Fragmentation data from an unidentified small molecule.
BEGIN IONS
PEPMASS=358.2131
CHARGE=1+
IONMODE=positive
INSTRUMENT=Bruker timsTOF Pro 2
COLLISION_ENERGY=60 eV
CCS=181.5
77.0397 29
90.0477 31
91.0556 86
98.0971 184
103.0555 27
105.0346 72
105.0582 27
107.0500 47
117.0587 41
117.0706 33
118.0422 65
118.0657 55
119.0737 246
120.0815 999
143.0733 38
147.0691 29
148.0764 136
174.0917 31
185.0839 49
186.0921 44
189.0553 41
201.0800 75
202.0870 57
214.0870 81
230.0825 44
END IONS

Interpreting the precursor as [M+H]+ gives M = 358.2131 - 1.0073, i.e. 357.2058 Da.
41 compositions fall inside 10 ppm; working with C20H27N3O3 (+1.6 ppm; RDBE 9).
Which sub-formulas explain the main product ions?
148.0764 C9H10NO+, loss of C11H18N2O2
120.0815 C8H10N+, loss of C12H18N2O3
119.0737 C8H9N+, loss of C12H19N2O3
98.0971 C6H12N+, loss of C14H16N2O3
91.0556 C7H7+, loss of C13H21N3O3; benzyl/tropylium
These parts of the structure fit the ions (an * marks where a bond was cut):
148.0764 *Cc1ccc(C(=O)NC)cc1
120.0815 *c1ccc(CN(*)C)cc1
119.0737 *c1ccc(CN(*)C)cc1
98.0971 *CN(*)C1CCCC1
The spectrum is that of 1-cyclopentyl-N-methyl-N-{[4-(methylcarbamoyl)phenyl]methyl}-5-oxopyrrolidine-3-carboxamide, C20H27N3O3, SMILES CNC(=O)c1ccc(CN(C)C(=O)C2CC(=O)N(C3CCCC3)C2)cc1.
